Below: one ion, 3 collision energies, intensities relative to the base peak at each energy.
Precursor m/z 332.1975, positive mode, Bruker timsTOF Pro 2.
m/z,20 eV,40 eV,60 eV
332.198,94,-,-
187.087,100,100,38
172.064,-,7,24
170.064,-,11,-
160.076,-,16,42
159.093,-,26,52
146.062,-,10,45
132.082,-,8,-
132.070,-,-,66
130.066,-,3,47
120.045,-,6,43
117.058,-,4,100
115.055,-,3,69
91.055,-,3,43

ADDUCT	[M+H]+
FRAGMENTS	187.087 C11H11N2O+; 172.064 C10H8N2O+; 159.093 C10H11N2+; 132.070 C8H8N2+; 91.055 C7H7+
FORMULA	C18H25N3O3
SMILES	COCC1CC(OC)CN1Cc1ccnn1-c1ccccc1OC
